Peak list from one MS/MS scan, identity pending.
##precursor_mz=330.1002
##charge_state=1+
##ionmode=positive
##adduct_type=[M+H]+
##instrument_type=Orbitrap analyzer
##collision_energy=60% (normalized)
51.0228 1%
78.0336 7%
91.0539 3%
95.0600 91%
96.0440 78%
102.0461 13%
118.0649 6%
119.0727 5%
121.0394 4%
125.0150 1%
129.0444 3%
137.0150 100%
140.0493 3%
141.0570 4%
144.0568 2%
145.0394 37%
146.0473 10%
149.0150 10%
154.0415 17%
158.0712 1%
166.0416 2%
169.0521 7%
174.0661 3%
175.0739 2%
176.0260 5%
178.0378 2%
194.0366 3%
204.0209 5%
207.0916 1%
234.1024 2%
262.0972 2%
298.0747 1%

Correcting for [M+H]+, the parent compound comes out at 330.1002 - 1.0073 = 329.0929 Da.
Formula: C17H16ClN3O2, -0.5 ppm, RDBE 11 (one of 27 candidates at 5 ppm).
Working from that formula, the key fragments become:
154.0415 C8H9ClN+, loss of C9H8N2O2
149.0150 C9H6Cl+, loss of C8H11N3O2
145.0394 C8H5N2O+, loss of C9H12ClNO
137.0150 C8H6Cl+, loss of C9H11N3O2
119.0727 C8H9N+, loss of C9H8ClN2O2
118.0649 C8H8N+, loss of C9H9ClN2O2
102.0461 C8H6+, loss of C9H11ClN3O2
Assign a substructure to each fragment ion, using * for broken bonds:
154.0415 *NCC(*)c1ccccc1Cl
145.0394 *c1cc(=O)n2ccccc2n1
137.0150 *CC(*)c1ccccc1Cl
On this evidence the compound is 2-{[2-(2-chlorophenyl)-2-methoxyethyl]amino}-4H-pyrido[1,2-a]pyrimidin-4-one (C17H16ClN3O2), SMILES COC(CNc1cc(=O)n2ccccc2n1)c1ccccc1Cl.
